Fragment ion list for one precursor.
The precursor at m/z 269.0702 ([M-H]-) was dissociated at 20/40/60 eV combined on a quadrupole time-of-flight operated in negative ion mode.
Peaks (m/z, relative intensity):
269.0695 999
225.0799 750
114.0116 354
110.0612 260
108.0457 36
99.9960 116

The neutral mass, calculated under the [M-H]- assumption, is 269.0702 + 1.0073 = 270.0775 Da.
Of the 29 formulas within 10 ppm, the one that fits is C12H15ClN2O3 (+1.3 ppm, RDBE 6).
Fragment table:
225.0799 C11H14ClN2O-, loss of carbon dioxide (CO2)
114.0116 C5H5ClN-, loss of C7H9NO3
110.0612 C6H8NO-, loss of C6H6ClNO2
108.0457 C6H6NO-, loss of C6H8ClNO2
99.9960 C4H3ClN-, loss of C8H11NO3
Substructure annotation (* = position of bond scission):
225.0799 *C1CCCCN1C(=O)c1cc(Cl)cn1C
114.0116 *c1cc(Cl)cn1C
108.0457 *C(=O)c1cc(*)cn1C
99.9960 *c1cc(Cl)cn1*
The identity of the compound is Cn1cc(Cl)cc1C(=O)N1CCCCC1C(=O)O, formula C12H15ClN2O3.
